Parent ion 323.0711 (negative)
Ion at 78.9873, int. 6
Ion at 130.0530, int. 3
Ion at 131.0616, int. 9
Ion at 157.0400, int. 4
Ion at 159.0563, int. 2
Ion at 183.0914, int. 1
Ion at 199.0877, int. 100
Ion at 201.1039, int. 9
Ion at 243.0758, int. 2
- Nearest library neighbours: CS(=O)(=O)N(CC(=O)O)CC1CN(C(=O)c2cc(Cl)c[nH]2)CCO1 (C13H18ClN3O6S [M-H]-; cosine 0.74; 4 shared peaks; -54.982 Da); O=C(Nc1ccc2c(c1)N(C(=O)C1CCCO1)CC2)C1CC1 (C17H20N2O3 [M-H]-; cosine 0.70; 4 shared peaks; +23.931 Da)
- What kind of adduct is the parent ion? [M-H]-
- Monoisotopic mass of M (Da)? 324.0780
- Give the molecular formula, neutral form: C14H16N2O5S
- Product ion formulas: 201.1039 C12H13N2O-, 199.0877 C12H11N2O-, 157.0400 C9H5N2O-, 131.0616 C8H7N2-, 78.9873 CH3O2S-
- Enter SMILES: CS(=O)(=O)N1CCc2c(NC(=O)C3CC3C(=O)O)cccc21
- MS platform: Bruker timsTOF Pro 2
- Collision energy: 40 eV
- Collision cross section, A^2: 165.1
